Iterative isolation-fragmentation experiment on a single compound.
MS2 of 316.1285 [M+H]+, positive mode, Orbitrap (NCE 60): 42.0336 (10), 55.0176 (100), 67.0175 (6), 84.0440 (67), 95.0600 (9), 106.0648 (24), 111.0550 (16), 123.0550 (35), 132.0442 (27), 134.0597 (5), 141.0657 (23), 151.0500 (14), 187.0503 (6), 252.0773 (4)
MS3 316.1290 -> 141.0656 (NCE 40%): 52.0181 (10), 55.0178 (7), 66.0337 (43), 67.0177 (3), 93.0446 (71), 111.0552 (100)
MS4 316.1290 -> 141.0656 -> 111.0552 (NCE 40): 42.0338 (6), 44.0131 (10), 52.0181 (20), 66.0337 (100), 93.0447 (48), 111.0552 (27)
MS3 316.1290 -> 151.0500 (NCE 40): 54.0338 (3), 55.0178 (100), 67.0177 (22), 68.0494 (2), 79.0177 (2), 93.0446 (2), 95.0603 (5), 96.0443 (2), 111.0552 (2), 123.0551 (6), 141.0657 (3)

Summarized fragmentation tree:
C16H18N3O4+ -(C9H11NO2)-> C7H7N2O2+
Q: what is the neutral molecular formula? C16H17N3O4
Suggested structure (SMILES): CCOC(=O)c1ccccc1NC(=O)Cn1cnc(C)cc1=O
